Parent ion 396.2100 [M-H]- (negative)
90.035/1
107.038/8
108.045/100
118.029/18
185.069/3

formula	C20H29F2N3O3
precursor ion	C20H28F2N3O3-
smiles	C1(CN2CCN(C(C)C(=O)Nc3ccccc3OC(F)F)CC2)CCOCC1
instrument	Bruker timsTOF Pro 2
collision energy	60 eV
ccs	200.9
